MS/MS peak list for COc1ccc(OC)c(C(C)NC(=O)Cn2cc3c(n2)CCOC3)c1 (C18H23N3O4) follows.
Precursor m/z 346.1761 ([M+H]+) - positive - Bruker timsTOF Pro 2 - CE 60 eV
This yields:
- major (30-100%): 105.0710 [C8H9+] / 135.0451 [C8H7O2+] / 150.0684 [C7H8N3O+]
- moderate (5-30%): 77.0400 [C6H5+] / 79.0555 [C6H7+] / 91.0552 [C7H7+] / 103.0552 [C8H7+] / 107.0501 [C7H7O+] / 120.0578 [C6H6N3+] / 165.0918 [C10H13O2+]
- minor (0-5%): 119.0496 [C8H7O+] / 135.0810 [C9H11O+]
